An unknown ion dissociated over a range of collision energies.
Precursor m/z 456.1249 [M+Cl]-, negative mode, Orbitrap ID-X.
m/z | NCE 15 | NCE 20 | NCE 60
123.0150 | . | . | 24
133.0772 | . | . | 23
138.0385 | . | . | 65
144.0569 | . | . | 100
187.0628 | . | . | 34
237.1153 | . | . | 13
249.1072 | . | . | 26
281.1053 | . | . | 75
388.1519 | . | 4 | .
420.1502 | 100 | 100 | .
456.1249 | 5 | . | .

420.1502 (C22H22N5O2S-) dominates at low energy and 144.0569 (C8H6N3-) at high energy.
{"formula": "C22H23N5O2S", "smiles": "CSc1cccc(NC(=O)C2CCN(C(=O)c3cc(-c4ccncc4)n[nH]3)CC2)c1", "name": "N-[3-(METHYLSULFANYL)PHENYL]-1-[5-(PYRIDIN-4-YL)-1H-PYRAZOLE-3-CARBONYL]PIPERIDINE-4-CARBOXAMIDE"}
